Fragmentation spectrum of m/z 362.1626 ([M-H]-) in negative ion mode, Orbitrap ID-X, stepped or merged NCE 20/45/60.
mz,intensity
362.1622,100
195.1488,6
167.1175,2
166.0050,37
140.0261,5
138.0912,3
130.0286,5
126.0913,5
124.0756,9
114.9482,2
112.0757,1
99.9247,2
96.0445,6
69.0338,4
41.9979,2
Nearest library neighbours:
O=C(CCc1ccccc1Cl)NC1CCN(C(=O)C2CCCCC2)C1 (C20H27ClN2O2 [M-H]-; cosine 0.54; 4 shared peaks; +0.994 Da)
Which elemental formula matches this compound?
C19H26ClN3O2
Which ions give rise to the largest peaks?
195.1488 C11H19N2O-; 166.0050 C8H5ClNO-; 124.0756 C7H10NO-
Does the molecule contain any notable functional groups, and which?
amide; urea; benzene ring; piperidine; pyrrolidine; aryl chloride
SMILES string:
Cc1ccc(Cl)cc1NC(=O)N1CCC(CC(=O)N2CCCC2)CC1
Best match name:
N-(5-CHLORO-2-METHYLPHENYL)-4-[2-OXO-2-(PYRROLIDIN-1-YL)ETHYL]PIPERIDINE-1-CARBOXAMIDE
